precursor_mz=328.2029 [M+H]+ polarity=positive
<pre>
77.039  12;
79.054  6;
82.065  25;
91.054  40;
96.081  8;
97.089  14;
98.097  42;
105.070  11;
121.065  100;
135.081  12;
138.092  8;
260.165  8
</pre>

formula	C19H25N3O2
fragments	121.065 C8H9O+; 98.097 C6H12N+; 91.054 C7H7+
rdbe	9
groups	amide, methoxy, benzene ring, piperidine, pyrazole
smiles	COc1cccc(CCC(=O)N2CCCCC2Cn2cccn2)c1
instrument	Bruker timsTOF Pro 2
collision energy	60 eV
ccs	172.4
